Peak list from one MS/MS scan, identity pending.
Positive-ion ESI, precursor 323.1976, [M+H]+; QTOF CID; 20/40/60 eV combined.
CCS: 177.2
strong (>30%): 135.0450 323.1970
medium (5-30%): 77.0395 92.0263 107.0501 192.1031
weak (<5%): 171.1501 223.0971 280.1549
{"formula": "C17H26N2O4", "smiles": "COCC(O)CN1CCCN(C(=O)c2ccc(OC)cc2)CC1", "name": "(2S)-1-methoxy-3-[4-(4-methoxybenzoyl)-1,4-diazepan-1-yl]propan-2-ol"}
